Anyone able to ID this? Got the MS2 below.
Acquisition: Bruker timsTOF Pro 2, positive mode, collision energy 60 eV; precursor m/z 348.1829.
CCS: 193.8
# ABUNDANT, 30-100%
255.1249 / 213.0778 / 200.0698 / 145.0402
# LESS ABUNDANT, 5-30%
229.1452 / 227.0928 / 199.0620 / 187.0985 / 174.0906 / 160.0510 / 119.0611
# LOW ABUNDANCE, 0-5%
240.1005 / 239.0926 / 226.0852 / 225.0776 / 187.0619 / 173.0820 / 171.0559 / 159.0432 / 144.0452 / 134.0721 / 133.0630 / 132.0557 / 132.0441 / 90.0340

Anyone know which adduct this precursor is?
[M+H]+
Candidate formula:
C20H21N5O
Proposed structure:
N(C(=O)Nc1ccc(-c2nnc3n2CCCCC3)cc1)c1ccccc1
